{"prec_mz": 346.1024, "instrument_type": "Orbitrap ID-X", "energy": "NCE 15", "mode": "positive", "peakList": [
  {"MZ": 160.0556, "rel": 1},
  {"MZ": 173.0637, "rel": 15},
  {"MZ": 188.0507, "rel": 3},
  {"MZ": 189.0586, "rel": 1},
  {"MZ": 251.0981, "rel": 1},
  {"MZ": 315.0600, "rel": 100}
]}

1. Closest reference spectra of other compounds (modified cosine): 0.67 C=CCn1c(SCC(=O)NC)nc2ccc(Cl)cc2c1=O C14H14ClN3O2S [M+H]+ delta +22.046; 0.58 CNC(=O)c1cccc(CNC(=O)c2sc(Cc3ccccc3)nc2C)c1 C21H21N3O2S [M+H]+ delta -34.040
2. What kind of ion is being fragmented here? [M+H]+
3. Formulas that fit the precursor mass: C17H16FN3O2S (+1.2 ppm), C12H17ClFN7S (+3.6 ppm), C20H15N3OS (+4.5 ppm); 38 CHNOPSFCl formulas within 5 ppm
4. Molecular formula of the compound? C17H16FN3O2S
5. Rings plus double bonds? 11
6. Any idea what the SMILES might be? CNCc1cc(-c2ccccc2F)n(S(=O)(=O)c2cccnc2)c1
7. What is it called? Vonoprazan
